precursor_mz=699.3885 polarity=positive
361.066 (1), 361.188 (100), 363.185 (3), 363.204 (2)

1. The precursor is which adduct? [2M+Na]+
2. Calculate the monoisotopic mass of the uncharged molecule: 338.1994
3. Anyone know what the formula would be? C21H26N2O2
4. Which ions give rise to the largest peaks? 361.188 C21H26N2NaO2+
5. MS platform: Bruker timsTOF Pro 2
6. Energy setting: stepped 20/40/60 eV
7. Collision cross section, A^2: 267.8
